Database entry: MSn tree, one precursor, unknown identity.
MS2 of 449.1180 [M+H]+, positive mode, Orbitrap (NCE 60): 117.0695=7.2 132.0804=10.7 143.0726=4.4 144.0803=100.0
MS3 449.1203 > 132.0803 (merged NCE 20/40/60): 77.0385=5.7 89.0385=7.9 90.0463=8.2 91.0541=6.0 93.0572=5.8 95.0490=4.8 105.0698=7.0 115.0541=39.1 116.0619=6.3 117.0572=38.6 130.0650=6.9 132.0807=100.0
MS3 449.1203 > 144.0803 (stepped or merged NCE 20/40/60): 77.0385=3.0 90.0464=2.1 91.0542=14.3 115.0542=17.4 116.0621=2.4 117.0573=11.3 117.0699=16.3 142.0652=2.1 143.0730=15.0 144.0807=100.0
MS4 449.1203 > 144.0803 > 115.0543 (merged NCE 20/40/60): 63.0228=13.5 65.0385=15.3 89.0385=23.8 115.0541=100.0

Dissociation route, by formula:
C21H25N2O5S2+ -(C12H15NO5S2)-> C9H10N+
C21H25N2O5S2+ -(C11H15NO5S2)-> C10H10N+ -(CH3N)-> C9H7+
Formula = C21H24N2O5S2
Smiles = COc1ccc(S(=O)(=O)C2CS(=O)(=O)CC2NCCc2c[nH]c3ccccc23)cc1
